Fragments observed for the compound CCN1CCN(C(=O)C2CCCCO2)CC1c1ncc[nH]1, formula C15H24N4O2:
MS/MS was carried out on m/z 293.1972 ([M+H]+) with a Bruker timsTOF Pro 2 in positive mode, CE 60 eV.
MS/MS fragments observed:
|m/z|INTENSITY|
|---:|---:|
|111.092|999|
|85.065|948|
|97.076|778|
|112.100|758|
|83.060|608|
|84.080|499|
|113.107|447|
|96.069|355|
